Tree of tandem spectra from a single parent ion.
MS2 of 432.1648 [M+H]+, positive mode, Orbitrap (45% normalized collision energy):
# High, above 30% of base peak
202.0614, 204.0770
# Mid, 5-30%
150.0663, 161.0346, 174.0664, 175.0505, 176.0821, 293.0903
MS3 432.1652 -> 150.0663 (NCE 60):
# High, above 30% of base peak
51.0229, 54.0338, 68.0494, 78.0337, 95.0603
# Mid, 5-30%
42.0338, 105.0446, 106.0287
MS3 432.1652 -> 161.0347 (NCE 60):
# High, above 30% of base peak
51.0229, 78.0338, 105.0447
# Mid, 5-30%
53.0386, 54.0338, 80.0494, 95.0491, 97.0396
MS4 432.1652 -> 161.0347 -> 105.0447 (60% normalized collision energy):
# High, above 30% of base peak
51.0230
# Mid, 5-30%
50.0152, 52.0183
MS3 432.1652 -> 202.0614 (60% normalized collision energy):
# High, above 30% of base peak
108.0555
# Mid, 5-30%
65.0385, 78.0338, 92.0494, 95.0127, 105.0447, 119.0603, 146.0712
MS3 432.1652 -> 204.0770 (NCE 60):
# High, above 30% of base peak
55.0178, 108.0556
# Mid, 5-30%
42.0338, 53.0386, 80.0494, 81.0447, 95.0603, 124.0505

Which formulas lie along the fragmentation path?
C21H21F3N5O2+ -(C13H16F3N3)-> C8H5N2O2+ -(C2O2)-> C6H5N2+
C21H21F3N5O2+ -(C11H13F3N2)-> C10H8N3O2+
C21H21F3N5O2+ -(C11H11F3N2)-> C10H10N3O2+
Formula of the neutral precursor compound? C21H20F3N5O2. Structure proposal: Cn1cc(-n2cc(C(=O)N3CCN(c4cccc(C(F)(F)F)c4)CC3)ccc2=O)cn1.
